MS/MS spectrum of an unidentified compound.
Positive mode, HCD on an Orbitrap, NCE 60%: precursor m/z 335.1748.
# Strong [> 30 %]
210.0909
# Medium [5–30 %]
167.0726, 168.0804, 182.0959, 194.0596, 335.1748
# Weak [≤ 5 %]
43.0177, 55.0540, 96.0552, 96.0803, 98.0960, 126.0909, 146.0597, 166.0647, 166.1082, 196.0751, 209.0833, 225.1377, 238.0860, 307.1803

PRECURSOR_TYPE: [M+H]+
Formula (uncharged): C21H22N2O2
Annotated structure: Cc1ccc(-c2cc(C(=O)N3CCCCCC3)c3ccccc3n2)o1
